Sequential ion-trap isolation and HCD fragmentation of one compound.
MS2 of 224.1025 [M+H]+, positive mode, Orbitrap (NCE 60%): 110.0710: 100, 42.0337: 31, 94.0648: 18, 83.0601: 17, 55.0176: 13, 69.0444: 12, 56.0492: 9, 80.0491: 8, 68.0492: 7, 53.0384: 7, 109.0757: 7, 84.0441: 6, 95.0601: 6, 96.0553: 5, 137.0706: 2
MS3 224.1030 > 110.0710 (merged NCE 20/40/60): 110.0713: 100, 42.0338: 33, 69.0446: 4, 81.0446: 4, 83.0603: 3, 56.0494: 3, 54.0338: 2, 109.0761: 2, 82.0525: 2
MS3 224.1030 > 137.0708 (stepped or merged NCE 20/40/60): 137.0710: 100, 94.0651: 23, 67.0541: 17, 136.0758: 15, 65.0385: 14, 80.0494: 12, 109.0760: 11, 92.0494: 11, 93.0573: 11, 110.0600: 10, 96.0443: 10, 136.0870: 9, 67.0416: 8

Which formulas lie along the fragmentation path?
C10H14N3O3+ -(C5H6O3)-> C5H8N3+
C10H14N3O3+ -(C3H5NO2)-> C7H9N2O+
{"formula": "C10H13N3O3", "smiles": "Cn1cc(N2CC(C(=O)O)CCC2=O)cn1"}
